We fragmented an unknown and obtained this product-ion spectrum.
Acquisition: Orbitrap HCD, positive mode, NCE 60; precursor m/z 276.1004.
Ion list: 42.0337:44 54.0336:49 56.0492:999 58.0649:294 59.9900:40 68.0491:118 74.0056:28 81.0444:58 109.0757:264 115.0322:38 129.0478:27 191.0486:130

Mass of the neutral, [M+H]+ basis: 276.1004 - 1.0073 = 275.0931 Da
Of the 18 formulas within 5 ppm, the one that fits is C10H17N3O4S (-3.1 ppm, RDBE 4).
Peak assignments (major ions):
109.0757 C6H9N2+, loss of C4H9NO4S
81.0444 C4H5N2+, loss of C6H13NO4S
68.0491 C4H6N+, loss of C6H12N2O4S
58.0649 C3H8N+, loss of C7H10N2O4S
56.0492 C3H6N+, loss of C7H12N2O4S
54.0336 C3H4N+, loss of C7H14N2O4S
42.0337 C2H4N+, loss of C8H14N2O4S
Fragment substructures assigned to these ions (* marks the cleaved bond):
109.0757 *c1cn(CC)c(C)n1
81.0444 *c1cn(*)c(C)n1
58.0649 *C(C)N(*)C
56.0492 *C(C)N(*)C
Hence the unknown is CCn1cc(S(=O)(=O)N(C)C(C)C(=O)O)nc1C, corresponding to C10H17N3O4S.
